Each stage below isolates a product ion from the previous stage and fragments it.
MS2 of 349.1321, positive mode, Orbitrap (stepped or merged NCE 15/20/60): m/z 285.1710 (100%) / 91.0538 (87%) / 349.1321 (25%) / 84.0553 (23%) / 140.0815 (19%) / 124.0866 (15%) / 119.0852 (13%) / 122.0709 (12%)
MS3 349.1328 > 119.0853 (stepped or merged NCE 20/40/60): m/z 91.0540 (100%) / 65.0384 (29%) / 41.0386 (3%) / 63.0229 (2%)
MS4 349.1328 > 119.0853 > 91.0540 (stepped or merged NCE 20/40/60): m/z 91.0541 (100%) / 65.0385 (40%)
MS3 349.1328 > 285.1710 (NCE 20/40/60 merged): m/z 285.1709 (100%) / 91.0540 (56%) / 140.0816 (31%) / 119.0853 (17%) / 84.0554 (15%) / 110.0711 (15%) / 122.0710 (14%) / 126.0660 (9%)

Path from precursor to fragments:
C16H21N4O3S+ -(C7H10N4O3S)-> C9H11+ -(C2H4)-> C7H7+
So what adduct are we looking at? [M+H]+. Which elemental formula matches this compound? C16H20N4O3S. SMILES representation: CCC(C(=O)N1CC(S(=O)(=O)c2nncn2C)C1)c1ccccc1.
